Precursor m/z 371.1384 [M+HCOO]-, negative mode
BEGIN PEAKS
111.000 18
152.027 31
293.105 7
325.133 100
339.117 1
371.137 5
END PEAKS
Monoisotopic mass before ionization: 326.1397. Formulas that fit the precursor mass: C16H23ClN2O3 (+1.5 ppm), C9H17F3N8O2 (-7.5 ppm), C9H22N6O5S (+9.1 ppm); 44 CHNOPSFCl formulas within 10 ppm. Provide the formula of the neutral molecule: C16H23ClN2O3. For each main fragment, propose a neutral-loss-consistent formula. 325.133 C16H22ClN2O3-; 293.105 C15H18ClN2O2-; 152.027 C8H7ClN-; 111.000 C6H4Cl-. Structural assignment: COCC(NC(=O)NCC1CCOCC1)c1ccc(Cl)cc1. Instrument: Bruker timsTOF Pro 2. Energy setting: 20/40/60 eV combined. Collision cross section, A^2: 192.8.
